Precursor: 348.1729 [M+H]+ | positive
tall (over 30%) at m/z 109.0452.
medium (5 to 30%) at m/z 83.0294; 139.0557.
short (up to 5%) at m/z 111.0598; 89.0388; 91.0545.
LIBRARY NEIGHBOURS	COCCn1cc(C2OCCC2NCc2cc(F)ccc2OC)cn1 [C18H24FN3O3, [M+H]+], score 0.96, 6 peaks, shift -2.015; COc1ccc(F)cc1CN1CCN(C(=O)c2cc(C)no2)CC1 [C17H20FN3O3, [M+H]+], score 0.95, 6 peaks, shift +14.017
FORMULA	C18H22FN3O3
SMILES	COc1ccc(F)cc1CN1CCN(C(=O)c2c(C)noc2C)CC1
NAME	1-(3,5-dimethyl-1,2-oxazole-4-carbonyl)-4-[(5-fluoro-2-methoxyphenyl)methyl]piperazine
INSTRUMENT	Bruker timsTOF Pro 2
COLLISION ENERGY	60 eV
CCS	186.0
